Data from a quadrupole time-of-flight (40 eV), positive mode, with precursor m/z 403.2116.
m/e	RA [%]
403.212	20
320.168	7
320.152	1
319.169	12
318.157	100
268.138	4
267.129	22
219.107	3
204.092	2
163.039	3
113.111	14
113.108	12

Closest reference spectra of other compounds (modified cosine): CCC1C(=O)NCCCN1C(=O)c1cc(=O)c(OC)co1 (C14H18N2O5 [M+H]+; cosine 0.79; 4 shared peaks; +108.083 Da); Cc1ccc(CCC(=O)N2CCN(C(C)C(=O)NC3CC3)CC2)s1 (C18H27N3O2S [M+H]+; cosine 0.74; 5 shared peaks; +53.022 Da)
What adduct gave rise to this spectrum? [M+Na]+
Which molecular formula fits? C22H28N4O2
Fragmentation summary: 318.157 C18H21N3NaO+, 113.108 C6H13N2+
Substructure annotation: amide, urea, benzene ring, pyridine, piperidine
Translate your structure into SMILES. CC(C)NC(=O)N1CCC(C(=O)NC(c2ccccc2)c2ccccn2)CC1
Compound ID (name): N4-[phenyl(pyridin-2-yl)methyl]-N1-(propan-2-yl)piperidine-1,4-dicarboxamide
